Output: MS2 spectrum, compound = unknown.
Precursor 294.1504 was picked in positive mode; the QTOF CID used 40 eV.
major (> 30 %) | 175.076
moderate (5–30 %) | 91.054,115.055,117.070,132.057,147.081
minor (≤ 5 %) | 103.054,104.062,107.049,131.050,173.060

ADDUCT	[M+H]+
FORMULA	C16H20FNO3
GROUPS	amide; alcohol; methoxy; benzene ring; pyrrolidine
SMILES	COc1ccc(C(=O)N2CC(F)CC2CO)cc1C1CC1
